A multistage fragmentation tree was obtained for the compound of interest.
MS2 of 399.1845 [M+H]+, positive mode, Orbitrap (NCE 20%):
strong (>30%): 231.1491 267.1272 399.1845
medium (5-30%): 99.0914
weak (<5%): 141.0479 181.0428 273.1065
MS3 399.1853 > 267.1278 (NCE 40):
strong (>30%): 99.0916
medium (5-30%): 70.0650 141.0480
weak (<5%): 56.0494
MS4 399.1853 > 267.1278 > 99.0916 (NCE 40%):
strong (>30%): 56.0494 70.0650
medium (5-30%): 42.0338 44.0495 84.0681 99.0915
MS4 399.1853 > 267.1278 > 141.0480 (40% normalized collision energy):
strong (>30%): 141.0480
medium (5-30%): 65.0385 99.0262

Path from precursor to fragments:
C21H27N4O2S+ -(C9H8O)-> C12H19N4OS+ -(C7H8N2OS)-> C5H11N2+
C21H27N4O2S+ -(C9H8O)-> C12H19N4OS+ -(C6H10N2O)-> C6H9N2S+
formula: C21H26N4O2S
smiles: Cc1ccc(CC(=O)N2CCN(CC(=O)Nc3nc4c(s3)CCC4)CC2)cc1
